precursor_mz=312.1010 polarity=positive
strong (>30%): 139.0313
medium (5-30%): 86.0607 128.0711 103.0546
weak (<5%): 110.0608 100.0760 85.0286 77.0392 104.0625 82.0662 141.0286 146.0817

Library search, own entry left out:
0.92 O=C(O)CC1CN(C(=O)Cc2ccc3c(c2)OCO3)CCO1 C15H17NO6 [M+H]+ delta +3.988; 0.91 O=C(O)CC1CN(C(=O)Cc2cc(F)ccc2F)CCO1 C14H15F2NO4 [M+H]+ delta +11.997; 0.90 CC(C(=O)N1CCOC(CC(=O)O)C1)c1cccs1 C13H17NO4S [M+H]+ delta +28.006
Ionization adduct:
[M+H]+
Which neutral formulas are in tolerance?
C13H14F5NO2 (-2.4 ppm), C15H18ClNO4 (+4.1 ppm), C14H13N7S (-5.1 ppm), C11H22NO5PS (-6.1 ppm), C13H17F4NOS (-9.6 ppm); 51 CHNOPSFCl formulas within 10 ppm
Which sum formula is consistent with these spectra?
C15H18ClNO4
SMILES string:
Cc1cccc(Cl)c1CC(=O)N1CCOC(CC(=O)O)C1
MS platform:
Bruker timsTOF Pro 2
Which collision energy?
40 eV
CCS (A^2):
167.8
